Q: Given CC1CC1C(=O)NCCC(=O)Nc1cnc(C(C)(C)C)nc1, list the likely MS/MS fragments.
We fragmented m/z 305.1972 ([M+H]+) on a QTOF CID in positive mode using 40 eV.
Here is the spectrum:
83.0504  42 (C5H7O+)
112.0765  3 (C6H10NO+)
123.0564  3 (C6H7N2O+)
137.0952  4
152.1190  35 (C8H14N3+)
153.1031  5 (C8H13N2O+)
163.1115  2
176.0829  2 (C9H10N3O+)
178.0984  9 (C9H12N3O+)
190.0978  2 (C10H12N3O+)
191.1064  19
194.1293  7 (C10H16N3O+)
206.1292  100 (C11H16N3O+)
223.1565  7 (C11H19N4O+)
CCS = 182.7
